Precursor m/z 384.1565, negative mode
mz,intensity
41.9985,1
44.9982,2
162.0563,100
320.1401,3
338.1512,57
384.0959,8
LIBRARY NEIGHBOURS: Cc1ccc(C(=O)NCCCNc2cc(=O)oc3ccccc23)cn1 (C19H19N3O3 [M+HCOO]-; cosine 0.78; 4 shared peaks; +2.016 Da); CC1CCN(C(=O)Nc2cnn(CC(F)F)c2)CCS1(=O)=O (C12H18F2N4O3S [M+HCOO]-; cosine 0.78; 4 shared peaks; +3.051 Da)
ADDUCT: [M+HCOO]-
FORMULA: C19H21N3O3
FRAGMENTS: 338.1512 C19H20N3O3-, 162.0563 C9H8NO2-
GROUPS: lactam; alcohol; urea; benzene ring
SMILES: CN1C(=O)CCc2cc(NC(=O)NCC(O)c3ccccc3)ccc21
INSTRUMENT: Orbitrap ID-X
COLLISION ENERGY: NCE 15
